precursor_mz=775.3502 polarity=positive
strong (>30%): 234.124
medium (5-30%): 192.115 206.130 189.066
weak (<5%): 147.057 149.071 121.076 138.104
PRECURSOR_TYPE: [2M+H]+. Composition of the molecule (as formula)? C19H22FN5O3. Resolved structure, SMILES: CCN1C(=O)CCC(C(=O)Nc2ccc(F)c(C(N)=O)c2)C1c1cnn(C)c1. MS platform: Bruker timsTOF Pro 2. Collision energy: 60 eV. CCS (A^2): 270.1.
